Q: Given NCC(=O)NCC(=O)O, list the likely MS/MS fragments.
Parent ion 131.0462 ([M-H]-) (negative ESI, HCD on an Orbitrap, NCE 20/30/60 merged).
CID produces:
Major at m/z 87.056 [C3H7N2O-] 74.024 [C2H4NO2-] 131.046 [C4H7N2O3-].
Moderate at m/z 58.029 [C2H4NO-] 85.040 [C3H5N2O-].
